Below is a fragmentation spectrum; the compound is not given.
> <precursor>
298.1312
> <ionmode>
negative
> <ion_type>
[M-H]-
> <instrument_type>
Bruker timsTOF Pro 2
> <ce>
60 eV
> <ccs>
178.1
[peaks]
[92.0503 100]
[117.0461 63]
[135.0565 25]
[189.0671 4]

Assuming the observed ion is [M-H]-, M is 298.1312 + 1.0073 = 299.1385 Da.
Considering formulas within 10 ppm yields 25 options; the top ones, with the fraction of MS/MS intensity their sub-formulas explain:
C15H17N5O2 +0.8 ppm, 100%
C12H18FN5O3 -3.0 ppm, 100%
C10H18ClN9 +3.7 ppm, 100%
C13H22N3O3P -4.7 ppm, 100%
C13H16F3N5 +9.0 ppm, 98%
Fragment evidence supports C15H17N5O2 and C10H18ClN9 equally; accepted formula C15H17N5O2 at +0.8 ppm with RDBE 10.
Identify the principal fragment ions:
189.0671 C10H9N2O2-, loss of C5H7N3
135.0565 C7H7N2O-, loss of C8H9N3O
117.0461 C7H5N2-, loss of C8H11N3O2
92.0503 C6H6N-, loss of C9H10N4O2
Parts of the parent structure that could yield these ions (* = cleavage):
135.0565 *Nc1ccc(C(N)=O)cc1
92.0503 *Nc1ccc(*)cc1
These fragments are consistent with N-(4-carbamoylphenyl)-1-methyl-4,5,6,7-tetrahydro-1H-1,2,3-benzotriazole-6-carboxamide, C15H17N5O2 (Cn1nnc2c1CC(C(=O)Nc1ccc(C(N)=O)cc1)CC2).
